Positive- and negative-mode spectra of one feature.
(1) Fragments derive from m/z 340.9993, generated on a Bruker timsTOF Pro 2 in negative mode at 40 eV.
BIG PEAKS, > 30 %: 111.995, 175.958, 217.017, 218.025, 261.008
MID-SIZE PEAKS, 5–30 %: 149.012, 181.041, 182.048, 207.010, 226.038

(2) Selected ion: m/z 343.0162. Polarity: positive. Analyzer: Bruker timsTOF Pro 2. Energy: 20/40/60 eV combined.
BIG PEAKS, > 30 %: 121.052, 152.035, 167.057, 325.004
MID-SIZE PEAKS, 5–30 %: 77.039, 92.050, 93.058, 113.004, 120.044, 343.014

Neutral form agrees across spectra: 342.0066 from 340.9993 as [M-H]-, 342.0089 from 343.0162 as [M+H]+.
What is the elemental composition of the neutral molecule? C13H11ClN2O5S. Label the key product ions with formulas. from the [M+H]+ precursor, 325.004 C13H10ClN2O4S+, 152.035 C7H6NO3+, 120.044 C7H6NO+, 93.058 C6H7N+, 77.039 C6H5+. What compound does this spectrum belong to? 3-(5-chloropyridine-3-sulfonamido)-4-methoxybenzoic acid. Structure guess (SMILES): COc1ccc(C(=O)O)cc1NS(=O)(=O)c1cncc(Cl)c1.
